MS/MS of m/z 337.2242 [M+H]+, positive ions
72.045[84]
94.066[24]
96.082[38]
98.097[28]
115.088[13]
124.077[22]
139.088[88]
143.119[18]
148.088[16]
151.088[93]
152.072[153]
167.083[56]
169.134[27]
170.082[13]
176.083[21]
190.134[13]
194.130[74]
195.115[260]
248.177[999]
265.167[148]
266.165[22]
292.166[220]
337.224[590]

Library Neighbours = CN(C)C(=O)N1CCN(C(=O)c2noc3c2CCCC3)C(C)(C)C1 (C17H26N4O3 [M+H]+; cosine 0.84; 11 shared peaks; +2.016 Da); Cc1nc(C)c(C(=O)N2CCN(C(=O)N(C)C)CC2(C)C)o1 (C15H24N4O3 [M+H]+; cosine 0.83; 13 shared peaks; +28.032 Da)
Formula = C17H28N4O3
Fragments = 292.166 C15H22N3O3+, 265.167 C13H21N4O2+, 248.177 C14H22N3O+, 195.115 C10H15N2O2+, 152.072 C8H10NO2+
Neutral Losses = C2H7N (dimethylamine or ethylamine) to 292.166
Smiles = CN(C)C(=O)N1CCN(C(=O)c2cc(C(C)(C)C)on2)C(C)(C)C1
Name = 4-(5-tert-butyl-1,2-oxazole-3-carbonyl)-N,N,3,3-tetramethylpiperazine-1-carboxamide
Instrument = Bruker timsTOF Pro 2
Collision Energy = stepped 20/40/60 eV
Ccs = 183.0
